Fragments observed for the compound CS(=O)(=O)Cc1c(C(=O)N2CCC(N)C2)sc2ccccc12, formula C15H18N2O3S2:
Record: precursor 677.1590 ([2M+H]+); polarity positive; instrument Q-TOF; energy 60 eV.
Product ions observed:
84.0709:5 175.0211:19[C10H7OS+] 191.0182:24 231.0598:4[C12H11N2OS+] 259.0909:100[C14H15N2OS+]
CCS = 247.6
